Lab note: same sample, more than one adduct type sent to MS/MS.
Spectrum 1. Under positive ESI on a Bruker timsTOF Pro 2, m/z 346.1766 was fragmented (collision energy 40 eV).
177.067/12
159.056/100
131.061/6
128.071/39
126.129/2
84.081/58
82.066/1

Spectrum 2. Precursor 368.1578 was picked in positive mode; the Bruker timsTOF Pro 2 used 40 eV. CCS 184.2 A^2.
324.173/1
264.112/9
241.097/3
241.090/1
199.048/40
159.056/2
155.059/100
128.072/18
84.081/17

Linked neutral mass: 345.1693 from 346.1766 as [M+H]+, 345.1686 from 368.1578 as [M+Na]+
Formula: C18H23N3O4
Fragments: from the [M+H]+ precursor, 177.067 C9H9N2O2+, 159.056 C9H7N2O+, 131.061 C8H7N2+, 128.071 C6H10NO2+, 84.081 C5H10N+
Smiles: Cc1cccc2nc(C(=O)OC3CCN(C(=O)OC(C)C)CC3)cn12
Name: propan-2-yl 4-{5-methylimidazo[1,2-a]pyridine-2-carbonyloxy}piperidine-1-carboxylate
